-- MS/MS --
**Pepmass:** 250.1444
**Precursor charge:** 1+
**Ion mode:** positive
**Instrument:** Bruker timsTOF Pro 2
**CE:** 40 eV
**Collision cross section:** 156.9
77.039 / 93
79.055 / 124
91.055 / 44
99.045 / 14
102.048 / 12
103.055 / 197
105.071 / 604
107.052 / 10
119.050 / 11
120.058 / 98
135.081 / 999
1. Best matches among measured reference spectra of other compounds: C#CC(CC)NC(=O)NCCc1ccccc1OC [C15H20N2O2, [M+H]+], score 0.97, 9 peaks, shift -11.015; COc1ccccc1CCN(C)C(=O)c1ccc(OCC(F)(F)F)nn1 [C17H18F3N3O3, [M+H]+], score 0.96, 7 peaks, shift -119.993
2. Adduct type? [M+H]+
3. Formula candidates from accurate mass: C11H20FNO4 (-2.1 ppm), C14H19NO3 (+2.5 ppm), C9H20ClN5O (+6.0 ppm), C7H16FN7O2 (+8.7 ppm); 8 CHNOPSFCl formulas within 10 ppm
4. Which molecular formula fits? C14H19NO3
5. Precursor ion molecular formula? C14H20NO3+
6. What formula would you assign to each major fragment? 135.081 C9H11O+, 120.058 C8H8O+, 105.071 C8H9+, 103.055 C8H7+, 79.055 C6H7+
7. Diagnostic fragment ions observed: 91.055 = benzyl/tropylium, 77.039 = phenyl
8. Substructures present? amide, methoxy, benzene ring
9. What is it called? N-[2-(3-methoxyphenyl)ethyl]oxolane-3-carboxamide
10. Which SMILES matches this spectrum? C1OCCC1C(=O)NCCc1cccc(OC)c1
